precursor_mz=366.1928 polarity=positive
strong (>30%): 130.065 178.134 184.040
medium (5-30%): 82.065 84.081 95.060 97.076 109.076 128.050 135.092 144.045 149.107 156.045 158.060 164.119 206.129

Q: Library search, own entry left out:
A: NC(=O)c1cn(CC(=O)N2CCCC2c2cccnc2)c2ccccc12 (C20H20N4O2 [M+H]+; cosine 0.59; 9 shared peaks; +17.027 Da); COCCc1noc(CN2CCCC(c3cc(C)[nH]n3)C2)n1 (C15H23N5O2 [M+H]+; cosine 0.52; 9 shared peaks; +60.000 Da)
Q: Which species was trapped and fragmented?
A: [M+H]+
Q: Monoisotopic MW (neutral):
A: 365.1852
Q: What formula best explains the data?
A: C20H23N5O2
Q: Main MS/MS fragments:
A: 184.040 C11H6NO2+, 178.134 C10H16N3+, 135.092 C8H11N2+, 130.065 C9H8N+, 128.050 C9H6N+
Q: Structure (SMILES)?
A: Cc1cc(C2CCCN(C(=O)Cn3cc(C(N)=O)c4ccccc43)C2)n[nH]1
Q: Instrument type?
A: Orbitrap ID-X
Q: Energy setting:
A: NCE 60%
